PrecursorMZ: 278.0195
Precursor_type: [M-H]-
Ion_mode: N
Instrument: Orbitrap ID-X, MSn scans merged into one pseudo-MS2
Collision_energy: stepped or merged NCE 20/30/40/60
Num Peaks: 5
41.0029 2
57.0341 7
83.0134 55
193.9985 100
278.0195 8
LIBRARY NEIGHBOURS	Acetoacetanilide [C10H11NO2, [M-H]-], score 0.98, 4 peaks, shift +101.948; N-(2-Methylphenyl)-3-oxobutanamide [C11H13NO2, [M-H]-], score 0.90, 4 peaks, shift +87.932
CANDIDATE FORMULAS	C9H5F4N3O3 (+0.3 ppm), C15H6FN3S (+0.5 ppm), C8H6N7O3P (-0.7 ppm), C11H9ClF3NO2 (-2.2 ppm), C7H15Cl2NO6 (-3.1 ppm); 21 CHNOPSFCl formulas within 5 ppm
FORMULA	C11H9ClF3NO2
PRECURSOR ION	C11H8ClF3NO2-
RDBE	6
SMILES	CC(=O)CC(=O)Nc1ccc(Cl)c(C(F)(F)F)c1
NAME	Fasentin
